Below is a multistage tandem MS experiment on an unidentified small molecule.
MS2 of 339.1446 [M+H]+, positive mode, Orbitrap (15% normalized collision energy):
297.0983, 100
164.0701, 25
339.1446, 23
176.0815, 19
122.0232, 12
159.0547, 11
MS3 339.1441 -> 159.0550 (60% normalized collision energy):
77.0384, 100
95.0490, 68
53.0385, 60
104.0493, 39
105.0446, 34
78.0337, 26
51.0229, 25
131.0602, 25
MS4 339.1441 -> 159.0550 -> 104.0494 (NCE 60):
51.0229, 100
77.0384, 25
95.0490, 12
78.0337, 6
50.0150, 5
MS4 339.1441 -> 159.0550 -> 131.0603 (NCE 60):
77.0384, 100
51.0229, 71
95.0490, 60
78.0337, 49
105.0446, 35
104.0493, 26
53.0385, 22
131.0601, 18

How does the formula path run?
C18H19N4O3+ -(C9H12N2O2)-> C9H7N2O+ -(C2HNO)-> C7H6N+
C18H19N4O3+ -(C9H12N2O2)-> C9H7N2O+ -(CO)-> C8H7N2+
1. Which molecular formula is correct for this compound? C18H18N4O3
2. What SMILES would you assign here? CC(C)Oc1ccc(C(=O)NCc2nccnc2-c2ccco2)cn1
